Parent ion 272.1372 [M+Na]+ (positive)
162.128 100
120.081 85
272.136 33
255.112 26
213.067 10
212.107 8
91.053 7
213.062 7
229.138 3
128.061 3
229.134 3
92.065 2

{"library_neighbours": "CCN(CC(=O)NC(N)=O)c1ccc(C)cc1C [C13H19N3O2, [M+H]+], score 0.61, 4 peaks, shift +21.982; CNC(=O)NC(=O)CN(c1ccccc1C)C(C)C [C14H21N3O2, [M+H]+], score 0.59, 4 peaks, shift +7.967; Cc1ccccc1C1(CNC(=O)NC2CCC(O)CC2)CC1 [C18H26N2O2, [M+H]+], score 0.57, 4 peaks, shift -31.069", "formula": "C13H19N3O2", "fragments": "255.112 C13H16N2NaO2+; 212.107 C12H15NNaO+; 162.128 C11H16N+; 120.081 C8H10N+; 91.053 C7H7+", "groups": "amide, imide, aniline nitrogen, urea, benzene ring", "smiles": "Cc1ccccc1N(CC(=O)NC(N)=O)C(C)C", "instrument": "Bruker timsTOF Pro 2", "collision_energy": "20/40/60 eV combined", "ccs": "171.9"}
